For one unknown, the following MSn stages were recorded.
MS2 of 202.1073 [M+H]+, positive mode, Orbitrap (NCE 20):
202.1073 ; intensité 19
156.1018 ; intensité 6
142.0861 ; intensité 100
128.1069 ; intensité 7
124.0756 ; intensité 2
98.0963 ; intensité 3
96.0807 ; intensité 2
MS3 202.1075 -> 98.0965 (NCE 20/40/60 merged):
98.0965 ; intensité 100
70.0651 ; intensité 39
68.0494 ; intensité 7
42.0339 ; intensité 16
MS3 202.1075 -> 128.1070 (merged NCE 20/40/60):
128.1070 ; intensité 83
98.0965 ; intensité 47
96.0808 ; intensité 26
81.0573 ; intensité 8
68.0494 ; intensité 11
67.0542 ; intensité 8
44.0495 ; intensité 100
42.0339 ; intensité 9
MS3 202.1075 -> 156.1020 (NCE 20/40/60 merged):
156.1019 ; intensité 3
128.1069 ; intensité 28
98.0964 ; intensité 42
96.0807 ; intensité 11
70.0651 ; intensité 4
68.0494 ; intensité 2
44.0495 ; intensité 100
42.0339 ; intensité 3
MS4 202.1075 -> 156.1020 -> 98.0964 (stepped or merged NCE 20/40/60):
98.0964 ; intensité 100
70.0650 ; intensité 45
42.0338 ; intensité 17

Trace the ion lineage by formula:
C9H16NO4+ -(C3H4O4)-> C6H12N+
C9H16NO4+ -(C2H2O3)-> C7H14NO+
C9H16NO4+ -(CH2O2)-> C8H14NO2+ -(C2H2O2)-> C6H12N+
Q: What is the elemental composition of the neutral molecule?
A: C9H15NO4
Q: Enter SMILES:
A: COC1CCCCN(CC(=O)O)C1=O
